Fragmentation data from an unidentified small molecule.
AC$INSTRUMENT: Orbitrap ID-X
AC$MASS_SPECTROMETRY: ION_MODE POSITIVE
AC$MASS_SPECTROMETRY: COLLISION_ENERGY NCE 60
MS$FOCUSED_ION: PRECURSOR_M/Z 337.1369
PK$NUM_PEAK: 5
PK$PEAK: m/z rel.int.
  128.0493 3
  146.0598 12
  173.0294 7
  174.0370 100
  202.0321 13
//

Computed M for [M+H]+: 337.1369 - 1.0073 = 336.1296
Elemental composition C20H20N2OS (0.0 ppm, RDBE 12), picked from 31 formulas within 5 ppm.
Top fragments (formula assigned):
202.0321 C11H8NOS+, loss of C9H13N
174.0370 C10H8NS+, loss of C10H13NO
173.0294 C10H7NS+, loss of C10H14NO
146.0598 C9H8NO+, loss of C11H13NS
128.0493 C9H6N+, loss of C11H15NOS
Pieces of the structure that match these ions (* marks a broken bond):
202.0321 *C(=O)CSc1nccc2ccccc12
174.0370 *CSc1nccc2ccccc12
173.0294 *CSc1nccc2ccccc12
128.0493 *c1nccc2ccccc12
Structure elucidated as Cc1cc(C)c(NC(=O)CSc2nccc3ccccc23)c(C)c1; its formula is C20H20N2OS.
